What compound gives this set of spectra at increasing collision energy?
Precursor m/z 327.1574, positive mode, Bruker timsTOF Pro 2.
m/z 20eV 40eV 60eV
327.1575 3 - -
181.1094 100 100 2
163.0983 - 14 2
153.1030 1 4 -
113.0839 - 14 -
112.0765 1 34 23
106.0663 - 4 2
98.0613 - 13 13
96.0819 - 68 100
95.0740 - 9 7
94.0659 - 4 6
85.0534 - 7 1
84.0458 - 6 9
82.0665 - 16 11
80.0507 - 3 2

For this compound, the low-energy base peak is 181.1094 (C8H13N4O+) and the high-energy base peak is 96.0819 (C6H10N+).
How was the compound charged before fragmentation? [M+H]+
Neutral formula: C16H18N6O2
Annotation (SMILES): OC1(Cn2ccnn2)CCN(Cc2nc(-c3ccccc3)no2)C1
